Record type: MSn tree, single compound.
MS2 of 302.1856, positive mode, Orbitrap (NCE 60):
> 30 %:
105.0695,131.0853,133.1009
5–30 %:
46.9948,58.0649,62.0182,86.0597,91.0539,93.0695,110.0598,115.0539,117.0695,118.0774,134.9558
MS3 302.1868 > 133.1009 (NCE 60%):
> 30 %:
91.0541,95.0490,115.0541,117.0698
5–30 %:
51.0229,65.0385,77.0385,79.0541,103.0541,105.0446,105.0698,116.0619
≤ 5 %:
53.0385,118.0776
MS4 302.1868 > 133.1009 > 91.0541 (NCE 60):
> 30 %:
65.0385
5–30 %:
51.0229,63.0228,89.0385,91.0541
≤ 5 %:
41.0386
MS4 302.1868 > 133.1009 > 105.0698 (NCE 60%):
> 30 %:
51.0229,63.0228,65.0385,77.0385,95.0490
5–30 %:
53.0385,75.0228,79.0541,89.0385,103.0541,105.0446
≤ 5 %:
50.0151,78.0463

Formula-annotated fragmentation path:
C17H24N3O2+ -(C7H11N3O2)-> C10H13+ -(C3H6)-> C7H7+
C17H24N3O2+ -(C7H11N3O2)-> C10H13+ -(C2H4)-> C8H9+
Anyone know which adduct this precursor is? [M+H]+
Molecular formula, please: C17H23N3O2
Top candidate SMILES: CCc1onc(C)c1NC(=O)NC(C)c1cc(C)cc(C)c1
